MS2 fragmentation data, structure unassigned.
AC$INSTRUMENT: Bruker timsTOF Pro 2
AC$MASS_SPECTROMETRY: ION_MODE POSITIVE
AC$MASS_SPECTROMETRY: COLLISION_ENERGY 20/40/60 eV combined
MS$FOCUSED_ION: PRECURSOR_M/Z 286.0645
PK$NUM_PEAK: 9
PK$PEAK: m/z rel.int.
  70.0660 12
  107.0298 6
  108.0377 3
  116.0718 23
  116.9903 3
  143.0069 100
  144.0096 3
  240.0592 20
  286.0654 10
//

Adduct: [M+H]+
Diagnostic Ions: 70.0660 = pyrrolinium (proline/pyrrolidine immonium)
Formula: C13H13ClFNO3
Groups: carboxylic acid; amide; benzene ring; pyrrolidine; aryl fluoride; aryl chloride
Smiles: Clc1cccc(F)c1CC(=O)N1CCCC1C(=O)O
